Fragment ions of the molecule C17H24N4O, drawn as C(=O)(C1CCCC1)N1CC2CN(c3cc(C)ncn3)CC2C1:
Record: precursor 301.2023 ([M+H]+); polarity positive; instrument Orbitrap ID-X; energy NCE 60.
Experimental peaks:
69.0695 (100) / 205.1448 (68) / 95.0600 (18) / 44.0493 (9) / 41.0384 (6) / 162.1024 (6) / 122.0709 (3) / 111.0913 (3) / 96.0804 (3) / 301.2027 (2) / 160.0867 (2)
